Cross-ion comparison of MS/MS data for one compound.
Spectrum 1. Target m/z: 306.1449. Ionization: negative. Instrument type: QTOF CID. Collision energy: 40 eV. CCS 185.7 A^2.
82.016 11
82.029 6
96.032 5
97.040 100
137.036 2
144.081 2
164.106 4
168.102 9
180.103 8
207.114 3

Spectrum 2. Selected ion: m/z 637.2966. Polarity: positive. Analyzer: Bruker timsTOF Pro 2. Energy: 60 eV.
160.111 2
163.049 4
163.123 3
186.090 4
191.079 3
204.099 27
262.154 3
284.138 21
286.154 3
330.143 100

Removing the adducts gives 307.1522 from 306.1449 as [M-H]-; 307.1537 from 637.2966 as [2M+Na]+.
Formula: C15H21N3O4
Fragments: from the [M-H]- precursor, 180.103 C10H14NO2-; 168.102 C9H14NO2-; 97.040 C4H5N2O-; 82.029 C4H4NO-
Smiles: Cc1cc(NC(=O)CN2C(C(=O)O)CC3CCCCC32)no1
